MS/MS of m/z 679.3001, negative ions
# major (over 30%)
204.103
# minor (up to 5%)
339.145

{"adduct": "[2M-H]-", "formula": "C18H20N4O3", "fragments": "204.103 C12H14NO2-", "rdbe": "11", "smiles": "Cc1nnccc1NC(=O)N1CCC(c2ccccc2C(=O)O)CC1", "instrument": "Bruker timsTOF Pro 2", "collision_energy": "40 eV", "ccs": "263.6"}
